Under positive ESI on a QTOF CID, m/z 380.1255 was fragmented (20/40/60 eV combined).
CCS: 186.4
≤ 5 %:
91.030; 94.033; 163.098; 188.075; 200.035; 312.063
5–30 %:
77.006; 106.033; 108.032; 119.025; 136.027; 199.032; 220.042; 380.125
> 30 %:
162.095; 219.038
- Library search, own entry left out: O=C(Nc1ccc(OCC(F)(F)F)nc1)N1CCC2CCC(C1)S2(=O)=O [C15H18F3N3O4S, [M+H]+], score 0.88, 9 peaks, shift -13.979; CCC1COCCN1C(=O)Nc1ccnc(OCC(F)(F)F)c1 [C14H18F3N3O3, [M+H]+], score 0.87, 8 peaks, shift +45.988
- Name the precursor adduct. [M+H]+
- Empirical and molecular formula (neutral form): C15H20F3N3O3S
- Can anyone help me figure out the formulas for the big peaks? 219.038 C8H6F3N2O2+, 162.095 C7H16NOS+, 136.027 C6H4N2O2+
- Enter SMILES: O=S1CCN(C(=O)Nc2ccc(OCC(F)(F)F)nc2)CCC1(C)C
